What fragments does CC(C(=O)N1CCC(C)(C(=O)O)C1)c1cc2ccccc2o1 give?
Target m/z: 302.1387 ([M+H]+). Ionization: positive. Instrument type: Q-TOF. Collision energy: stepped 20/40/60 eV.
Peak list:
302.139,1.00 [C17H20NO4+]
145.065,0.80 [C10H9O+]
84.081,0.35 [C5H10N+]
130.087,0.27 [C6H12NO2+]
117.070,0.23 [C9H9+]
128.071,0.22 [C6H10NO2+]
115.055,0.20 [C9H7+]
156.066,0.20 [C7H10NO3+]
91.055,0.08 [C7H7+]
256.134,0.08 [C16H18NO2+]
112.076,0.08 [C6H10NO+]
127.055,0.04 [C10H7+]
82.066,0.03 [C5H8N+]
Collision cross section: 171.3
